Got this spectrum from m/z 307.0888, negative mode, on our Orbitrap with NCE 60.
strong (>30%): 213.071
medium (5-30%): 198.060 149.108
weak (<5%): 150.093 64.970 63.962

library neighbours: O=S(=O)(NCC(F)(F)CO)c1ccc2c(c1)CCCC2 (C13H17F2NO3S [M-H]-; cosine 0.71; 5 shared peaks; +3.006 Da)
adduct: [M+Cl]-
neutral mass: 272.1195
formula: C12H20N2O3S
fragments: 213.071 C9H13N2O2S-, 198.060 C9H12NO2S-, 64.970 HO2S-
smiles: CC(O)CNS(=O)(=O)c1ccc(C(C)(C)C)nc1
